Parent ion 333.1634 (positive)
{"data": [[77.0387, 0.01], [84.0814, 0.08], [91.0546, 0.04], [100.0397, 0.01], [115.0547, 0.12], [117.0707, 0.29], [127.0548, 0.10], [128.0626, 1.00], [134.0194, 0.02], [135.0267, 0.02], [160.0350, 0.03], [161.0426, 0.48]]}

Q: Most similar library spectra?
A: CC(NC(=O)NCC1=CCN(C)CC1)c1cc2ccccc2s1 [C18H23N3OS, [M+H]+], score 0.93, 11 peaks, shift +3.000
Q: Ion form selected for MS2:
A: [M+H]+
Q: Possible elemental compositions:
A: C18H24N2O2S (+0.8 ppm), C15H22F2N2O4 (+4.1 ppm), C9H23F2N6O3P (+7.2 ppm); 51 CHNOPSFCl formulas within 10 ppm
Q: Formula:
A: C18H24N2O2S
Q: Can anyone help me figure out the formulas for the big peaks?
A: 161.0426 C10H9S+, 84.0814 C5H10N+
Q: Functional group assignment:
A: urea; benzene ring; piperidine; thiophene
Q: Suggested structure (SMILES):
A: c12ccccc1scc2C(C)NC(=O)N1CCC(OCC)CC1
Q: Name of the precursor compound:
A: N-[1-(1-benzothiophen-3-yl)ethyl]-4-ethoxypiperidine-1-carboxamide
Q: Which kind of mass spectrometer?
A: Bruker timsTOF Pro 2
Q: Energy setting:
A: 60 eV
Q: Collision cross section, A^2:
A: 182.1
